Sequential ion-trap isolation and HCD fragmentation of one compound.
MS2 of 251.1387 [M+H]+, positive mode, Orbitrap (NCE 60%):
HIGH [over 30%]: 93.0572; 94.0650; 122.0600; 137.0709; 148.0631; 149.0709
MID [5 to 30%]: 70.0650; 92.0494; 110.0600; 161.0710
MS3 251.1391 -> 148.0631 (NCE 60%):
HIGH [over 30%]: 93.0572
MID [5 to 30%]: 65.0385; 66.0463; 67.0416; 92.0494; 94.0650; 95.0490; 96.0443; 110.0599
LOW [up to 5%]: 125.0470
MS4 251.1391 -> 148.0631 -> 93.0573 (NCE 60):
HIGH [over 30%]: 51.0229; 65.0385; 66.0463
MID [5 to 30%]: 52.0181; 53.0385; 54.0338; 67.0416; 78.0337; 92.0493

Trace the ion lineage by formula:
C13H19N2O3+ -(C5H11O2)-> C8H8N2O+ -(C2HNO)-> C6H7N+
Formula	C13H18N2O3
Name	(2R)-4-methyl-2-[(5-methylpyridin-3-yl)formamido]pentanoic acid
Smiles	Cc1cncc(C(=O)NC(CC(C)C)C(=O)O)c1
